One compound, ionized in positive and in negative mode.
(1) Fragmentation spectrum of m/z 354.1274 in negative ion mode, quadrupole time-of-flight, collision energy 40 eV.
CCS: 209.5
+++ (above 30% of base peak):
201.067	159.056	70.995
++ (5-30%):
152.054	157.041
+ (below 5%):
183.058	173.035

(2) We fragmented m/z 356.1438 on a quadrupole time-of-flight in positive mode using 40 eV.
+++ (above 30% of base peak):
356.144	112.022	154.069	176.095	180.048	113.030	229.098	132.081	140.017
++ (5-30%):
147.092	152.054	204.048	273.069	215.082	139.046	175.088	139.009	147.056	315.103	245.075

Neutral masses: 355.1347 from 354.1274 as [M-H]-, 355.1365 from 356.1438 as [M+H]+.
formula	C19H21N3O2S
fragments	from the [M+H]+ precursor, 180.048 C9H10NOS+; 176.095 C10H12N2O+; 154.069 C8H12NS+; 113.030 C5H7NS+; 112.022 C5H6NS+
smiles	Cc1nc(CC2CC2)sc1C(=O)Nc1ccc2c(c1)CCCC(=O)N2
